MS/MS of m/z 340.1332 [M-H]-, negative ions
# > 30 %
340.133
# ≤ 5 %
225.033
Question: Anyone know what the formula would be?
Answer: C15H23N3O4S
Question: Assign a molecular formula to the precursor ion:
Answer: C15H22N3O4S-
Question: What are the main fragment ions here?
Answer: 225.033 C9H9N2O3S-
Question: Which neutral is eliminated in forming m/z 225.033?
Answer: C6H13NO
Question: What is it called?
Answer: N-[(3-methanesulfonamidophenyl)methyl]-2-methyl-1,4-oxazepane-4-carboxamide
Question: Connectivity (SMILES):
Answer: CC1CN(C(=O)NCc2cccc(NS(C)(=O)=O)c2)CCCO1
Question: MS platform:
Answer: Orbitrap ID-X
Question: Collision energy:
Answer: NCE 20
